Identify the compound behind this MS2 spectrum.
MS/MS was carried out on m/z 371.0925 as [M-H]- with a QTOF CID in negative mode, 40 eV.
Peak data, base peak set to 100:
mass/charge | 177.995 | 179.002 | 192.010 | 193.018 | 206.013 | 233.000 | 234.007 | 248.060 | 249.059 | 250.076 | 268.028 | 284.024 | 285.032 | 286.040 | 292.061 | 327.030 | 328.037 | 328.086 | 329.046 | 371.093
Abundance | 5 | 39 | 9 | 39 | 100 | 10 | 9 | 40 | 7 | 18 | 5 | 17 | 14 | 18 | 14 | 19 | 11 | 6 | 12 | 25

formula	C18H17ClN4O3
name	N-[(7-chloro-4-oxo-3,4-dihydroquinazolin-2-yl)methyl]-2-oxo-N-propyl-1,2-dihydropyridine-4-carboxamide
smiles	CCCN(Cc1nc2cc(Cl)ccc2c(=O)[nH]1)C(=O)c1cc[nH]c(=O)c1
